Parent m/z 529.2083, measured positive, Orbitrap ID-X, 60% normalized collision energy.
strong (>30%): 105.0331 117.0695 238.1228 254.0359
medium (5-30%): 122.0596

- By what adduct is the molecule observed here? [M+Na]+
- Elemental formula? C32H30N2O4
- Molecule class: Carboxylic acids and derivatives
- Elucidated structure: O=C(NC(COC(=O)C(Cc1ccccc1)NC(=O)c1ccccc1)Cc1ccccc1)c1ccccc1
- What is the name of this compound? Asperphenamate
